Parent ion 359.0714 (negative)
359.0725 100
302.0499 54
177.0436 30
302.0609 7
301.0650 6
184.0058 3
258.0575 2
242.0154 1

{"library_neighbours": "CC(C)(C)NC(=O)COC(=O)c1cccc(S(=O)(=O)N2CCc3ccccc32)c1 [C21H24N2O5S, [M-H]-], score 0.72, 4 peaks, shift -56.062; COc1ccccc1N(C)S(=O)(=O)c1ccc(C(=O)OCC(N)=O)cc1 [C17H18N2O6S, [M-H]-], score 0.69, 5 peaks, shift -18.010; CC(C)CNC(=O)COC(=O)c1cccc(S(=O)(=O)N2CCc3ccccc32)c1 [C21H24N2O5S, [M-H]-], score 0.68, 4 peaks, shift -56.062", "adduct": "[M-H]-", "neutral_mass": "360.0780", "formula": "C17H16N2O5S", "fragments": "302.0499 C15H12NO4S-; 301.0650 C15H13N2O3S-", "smiles": "NC(=O)COC(=O)c1cccc(S(=O)(=O)N2CCc3ccccc32)c1", "instrument": "Bruker timsTOF Pro 2", "collision_energy": "20 eV", "ccs": "177.9"}
